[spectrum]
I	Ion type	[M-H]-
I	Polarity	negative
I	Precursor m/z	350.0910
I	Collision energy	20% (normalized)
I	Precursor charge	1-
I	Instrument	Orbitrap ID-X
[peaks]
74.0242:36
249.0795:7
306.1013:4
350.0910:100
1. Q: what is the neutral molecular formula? C16H18ClN3O4
2. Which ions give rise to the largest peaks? 306.1013 C15H17ClN3O2-, 249.0795 C13H14ClN2O-, 74.0242 C2H4NO2-
3. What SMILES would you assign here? O=C(O)CNC(=O)CN1CCC(c2nc3cc(Cl)ccc3o2)CC1
